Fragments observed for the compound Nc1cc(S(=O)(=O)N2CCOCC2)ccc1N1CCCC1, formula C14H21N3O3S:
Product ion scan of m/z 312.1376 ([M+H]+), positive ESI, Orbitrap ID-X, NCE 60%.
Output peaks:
310.1221 15
194.1049 18
177.1023 22
162.1150 100 C10H14N2+
161.1072 31 C10H13N2+
160.0995 16 C10H12N2+
150.0423 9
147.0915 9 C9H11N2+
137.0708 8
133.0759 11 C8H9N2+
121.0759 9 C7H9N2+
120.0681 10 C7H8N2+
119.0602 73 C7H7N2+
118.0524 43 C7H6N2+
107.0603 10 C6H7N2+
86.0599 9 C4H8NO+
